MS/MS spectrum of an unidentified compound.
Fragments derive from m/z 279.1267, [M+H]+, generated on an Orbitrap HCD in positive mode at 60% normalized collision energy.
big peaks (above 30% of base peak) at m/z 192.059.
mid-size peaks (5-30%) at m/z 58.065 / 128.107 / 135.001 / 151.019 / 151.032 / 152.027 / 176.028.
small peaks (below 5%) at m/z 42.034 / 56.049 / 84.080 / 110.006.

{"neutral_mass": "278.1201", "precursor_ion": "C13H19N4OS+", "fragments": "192.059 C9H10N3S+; 176.028 C8H6N3S+; 152.027 C6H6N3S+; 151.019 C6H5N3S+; 135.001 C6H3N2S+; 128.107 C7H14NO+; 58.065 C3H8N+; 42.034 C2H4N+", "neutral_losses": "C4H9NO (morpholine) to 192.059", "formula": "C13H18N4OS", "rdbe": "7", "groups": "tertiary amine, aniline nitrogen, morpholine, thiophene, pyrimidine", "smiles": "CC(CN1CCOCC1)Nc1ncnc2sccc12"}
